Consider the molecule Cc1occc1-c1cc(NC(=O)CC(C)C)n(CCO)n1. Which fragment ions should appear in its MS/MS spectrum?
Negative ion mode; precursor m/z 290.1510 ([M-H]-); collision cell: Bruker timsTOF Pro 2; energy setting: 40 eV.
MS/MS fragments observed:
101.0617 20
134.0725 19
161.0632 77
162.0678 100
176.0833 79
188.0462 16
188.0835 45
246.1250 13
260.1411 28
272.1416 50
CCS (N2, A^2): 176.1
